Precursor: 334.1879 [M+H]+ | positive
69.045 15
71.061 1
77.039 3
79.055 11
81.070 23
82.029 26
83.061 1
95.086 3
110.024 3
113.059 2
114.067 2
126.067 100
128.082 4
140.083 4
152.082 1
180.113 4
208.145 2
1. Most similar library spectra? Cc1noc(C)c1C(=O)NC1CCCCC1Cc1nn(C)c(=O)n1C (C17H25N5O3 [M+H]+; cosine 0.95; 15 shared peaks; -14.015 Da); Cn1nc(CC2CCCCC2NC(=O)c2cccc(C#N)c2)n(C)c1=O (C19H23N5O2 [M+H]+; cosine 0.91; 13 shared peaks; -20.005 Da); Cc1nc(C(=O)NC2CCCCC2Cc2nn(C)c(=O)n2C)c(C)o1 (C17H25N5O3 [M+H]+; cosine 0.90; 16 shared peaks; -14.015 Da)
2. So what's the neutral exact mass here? 333.1801
3. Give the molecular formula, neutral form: C16H23N5O3
4. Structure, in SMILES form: Cc1nocc1C(=O)NC1CCCCC1Cc1nn(C)c(=O)n1C
5. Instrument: Bruker timsTOF Pro 2
6. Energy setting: 60 eV
7. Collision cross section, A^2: 181.9
